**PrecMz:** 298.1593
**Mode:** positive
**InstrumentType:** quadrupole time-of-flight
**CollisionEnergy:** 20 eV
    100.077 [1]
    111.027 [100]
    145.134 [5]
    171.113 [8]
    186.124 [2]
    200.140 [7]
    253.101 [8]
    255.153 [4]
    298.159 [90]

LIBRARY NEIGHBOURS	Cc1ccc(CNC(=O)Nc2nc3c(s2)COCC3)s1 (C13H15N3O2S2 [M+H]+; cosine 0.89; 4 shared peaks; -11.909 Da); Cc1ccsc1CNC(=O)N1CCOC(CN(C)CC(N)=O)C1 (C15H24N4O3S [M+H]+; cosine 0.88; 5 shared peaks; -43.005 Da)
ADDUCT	[M+H]+
CANDIDATE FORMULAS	C11H24FN3O3S (-0.7 ppm), C9H18F3N7O (-1.6 ppm), C14H23N3O2S (+3.1 ppm), C15H24NO3P (+8.9 ppm); 21 CHNOPSFCl formulas within 10 ppm
FORMULA	C14H23N3O2S
FRAGMENTS	253.101 C12H17N2O2S+; 200.140 C9H18N3O2+; 171.113 C8H15N2O2+; 145.134 C7H17N2O+; 111.027 C6H7S+
RDBE	5
SMILES	Cc1csc(CNC(=O)N2CCOC(CN(C)C)C2)c1
